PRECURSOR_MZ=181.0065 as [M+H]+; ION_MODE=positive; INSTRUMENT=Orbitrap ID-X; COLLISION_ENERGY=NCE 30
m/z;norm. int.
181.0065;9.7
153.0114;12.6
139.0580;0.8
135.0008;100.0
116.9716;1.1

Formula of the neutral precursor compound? C7H4N2O2S
Give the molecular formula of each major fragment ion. 153.0114 C6H5N2OS+; 135.0008 C6H3N2S+
Neutral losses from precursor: CO (carbon monoxide) to 153.0114, CH2O2 (formic acid (or H2O + CO)) to 135.0008
Deduced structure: O=C(O)c1ncnc2sccc12
Known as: thieno[2,3-d]pyrimidine-4-carboxylic acid
